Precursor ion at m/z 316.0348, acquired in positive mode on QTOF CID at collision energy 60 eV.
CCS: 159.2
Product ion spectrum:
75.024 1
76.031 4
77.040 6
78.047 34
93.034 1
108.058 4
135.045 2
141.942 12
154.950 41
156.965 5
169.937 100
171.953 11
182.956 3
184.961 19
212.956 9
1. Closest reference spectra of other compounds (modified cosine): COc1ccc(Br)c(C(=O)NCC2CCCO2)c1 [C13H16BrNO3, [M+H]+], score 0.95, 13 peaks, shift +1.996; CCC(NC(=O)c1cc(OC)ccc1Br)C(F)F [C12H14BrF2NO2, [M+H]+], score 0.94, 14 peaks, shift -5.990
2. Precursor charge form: [M+H]+
3. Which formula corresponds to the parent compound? C13H15BrFNO2
4. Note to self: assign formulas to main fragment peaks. 212.956 C8H6BrO2+, 156.965 C6H6Br+, 76.031 C6H4+
5. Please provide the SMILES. COc1ccc(Br)c(C(=O)NC2CCCC2F)c1
